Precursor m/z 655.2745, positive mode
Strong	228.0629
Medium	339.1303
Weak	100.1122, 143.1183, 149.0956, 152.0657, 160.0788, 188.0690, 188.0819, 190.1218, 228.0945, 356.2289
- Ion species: [2M+Na]+
- What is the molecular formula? C17H20N2O4
- Candidate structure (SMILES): O=C(O)C1CCCCN1C(=O)CN1C(=O)CCc2ccccc21
- MS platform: Bruker timsTOF Pro 2
- Collision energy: 60 eV
- Collision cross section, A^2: 246.3
